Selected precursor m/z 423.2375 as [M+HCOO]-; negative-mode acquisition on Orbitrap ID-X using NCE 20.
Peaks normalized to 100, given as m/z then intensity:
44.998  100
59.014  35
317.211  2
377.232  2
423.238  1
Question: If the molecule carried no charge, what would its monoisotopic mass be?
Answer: 378.2406
Question: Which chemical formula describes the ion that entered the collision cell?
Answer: C23H35O7-
Question: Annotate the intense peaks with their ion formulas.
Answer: 59.014 C2H3O2-; 44.998 CHO2-
Question: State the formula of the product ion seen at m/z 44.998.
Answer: CHO2-
Question: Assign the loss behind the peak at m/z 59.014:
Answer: C21H32O5
Question: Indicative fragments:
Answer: 59.014 = acetate or sugar cross-ring ion
Question: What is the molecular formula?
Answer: C22H34O5
Question: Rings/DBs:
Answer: 6
Question: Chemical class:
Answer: Prenol lipids / Terpene lactones
Question: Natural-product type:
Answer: Terpenoids > Diterpenoids > Labdane diterpenoids
Question: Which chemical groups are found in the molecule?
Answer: ester, lactone, alcohol
Question: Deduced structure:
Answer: OC1(CCC2=CC(=O)OC2)C(C)CC(OC(C)=O)C2C(C)(C)CCCC21C
Question: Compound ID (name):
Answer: vitexilactone
Question: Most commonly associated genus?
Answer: Vitex
